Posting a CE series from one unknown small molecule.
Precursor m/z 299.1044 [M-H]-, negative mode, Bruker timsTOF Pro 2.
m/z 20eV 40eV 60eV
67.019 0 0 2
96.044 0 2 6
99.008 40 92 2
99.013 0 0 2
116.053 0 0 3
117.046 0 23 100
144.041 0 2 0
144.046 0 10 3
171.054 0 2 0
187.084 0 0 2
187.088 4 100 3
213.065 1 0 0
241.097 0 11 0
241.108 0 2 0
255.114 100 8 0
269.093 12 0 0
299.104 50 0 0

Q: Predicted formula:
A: C16H16N2O4
Q: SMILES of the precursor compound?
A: Cc1nc(-c2cccc(N3CC(C(=O)O)CC3=O)c2)oc1C
Q: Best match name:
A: 1-[3-(4,5-dimethyl-1,3-oxazol-2-yl)phenyl]-5-oxopyrrolidine-3-carboxylic acid
